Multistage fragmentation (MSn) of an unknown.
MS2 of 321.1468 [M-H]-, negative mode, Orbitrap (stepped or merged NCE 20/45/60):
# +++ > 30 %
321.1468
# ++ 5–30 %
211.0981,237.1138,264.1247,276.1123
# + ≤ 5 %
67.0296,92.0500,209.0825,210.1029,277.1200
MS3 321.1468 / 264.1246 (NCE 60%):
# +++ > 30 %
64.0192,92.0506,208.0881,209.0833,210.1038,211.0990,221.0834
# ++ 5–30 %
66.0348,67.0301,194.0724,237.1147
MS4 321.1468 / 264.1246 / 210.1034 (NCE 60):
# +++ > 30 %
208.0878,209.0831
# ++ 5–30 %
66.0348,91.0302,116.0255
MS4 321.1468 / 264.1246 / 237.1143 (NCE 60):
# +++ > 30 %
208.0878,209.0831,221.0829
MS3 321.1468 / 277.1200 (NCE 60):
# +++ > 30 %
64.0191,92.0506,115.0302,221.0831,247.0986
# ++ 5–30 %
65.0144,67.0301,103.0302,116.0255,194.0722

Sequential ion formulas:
C17H17N6O-, minus C2H3NO gives C15H14N5-, minus C2H2N2 gives C13H12N3-
C17H17N6O-, minus C2H3NO gives C15H14N5-, minus CHN gives C14H13N4-
C17H17N6O-, minus C2H4O gives C15H13N6-
Question: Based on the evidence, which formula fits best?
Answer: C17H18N6O
Question: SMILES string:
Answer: n1c(-c2cccnc2)nc(Nc2cnn(CCO)c2)c2c1CCC2
